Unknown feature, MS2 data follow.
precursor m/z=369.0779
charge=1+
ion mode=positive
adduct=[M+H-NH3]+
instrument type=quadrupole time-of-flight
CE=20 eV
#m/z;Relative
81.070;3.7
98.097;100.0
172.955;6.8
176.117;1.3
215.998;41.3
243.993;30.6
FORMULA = C17H21Cl2N3O3
SMILES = CC(NC(=O)c1cccc(Cl)c1Cl)C(=O)NC1(C(N)=O)CCCCC1
